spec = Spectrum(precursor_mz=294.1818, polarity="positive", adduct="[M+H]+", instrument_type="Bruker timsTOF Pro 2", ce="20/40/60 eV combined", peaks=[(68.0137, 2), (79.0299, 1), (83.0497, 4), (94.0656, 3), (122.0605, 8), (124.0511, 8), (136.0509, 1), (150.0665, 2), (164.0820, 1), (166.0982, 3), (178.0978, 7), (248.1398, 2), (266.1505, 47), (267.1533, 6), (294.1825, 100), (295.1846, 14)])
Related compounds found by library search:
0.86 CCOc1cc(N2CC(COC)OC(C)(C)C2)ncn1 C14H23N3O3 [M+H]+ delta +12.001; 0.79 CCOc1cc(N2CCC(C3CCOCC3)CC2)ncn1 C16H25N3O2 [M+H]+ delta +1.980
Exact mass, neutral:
293.1739
Possible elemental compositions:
C8H23N9OS (-0.4 ppm), C15H23N3O3 (+2.0 ppm), C12H27N3O3S (-9.5 ppm); 13 CHNOPSFCl formulas within 10 ppm
Assigned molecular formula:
C15H23N3O3
Structure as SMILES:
C1N(c2cc(OCC)ncn2)CC2(CCOC2)OC1(C)C
Molecule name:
9-(6-ethoxypyrimidin-4-yl)-7,7-dimethyl-2,6-dioxa-9-azaspiro[4.5]decane
